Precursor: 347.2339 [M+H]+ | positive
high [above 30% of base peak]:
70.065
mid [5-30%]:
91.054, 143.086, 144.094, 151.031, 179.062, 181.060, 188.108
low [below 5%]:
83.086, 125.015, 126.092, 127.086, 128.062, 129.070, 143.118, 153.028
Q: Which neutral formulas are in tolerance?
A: C17H31FN2O4 (-0.5 ppm), C20H30N2O3 (+2.8 ppm), C14H31N6O2P (+5.8 ppm), C15H30F4N2O2 (+6.6 ppm); 20 CHNOPSFCl formulas within 10 ppm
Q: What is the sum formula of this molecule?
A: C20H30N2O3
Q: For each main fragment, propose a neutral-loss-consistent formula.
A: 188.108 C12H14NO+, 126.092 C7H12NO+, 91.054 C7H7+, 70.065 C4H8N+
Q: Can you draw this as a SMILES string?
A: COC(CNC(=O)C1CCCN1C(=O)Cc1ccccc1)C(C)(C)C
Q: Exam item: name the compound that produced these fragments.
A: N-(2-methoxy-3,3-dimethylbutyl)-1-(2-phenylacetyl)pyrrolidine-2-carboxamide
Q: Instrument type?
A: Bruker timsTOF Pro 2
Q: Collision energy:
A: 40 eV
Q: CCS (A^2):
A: 187.2
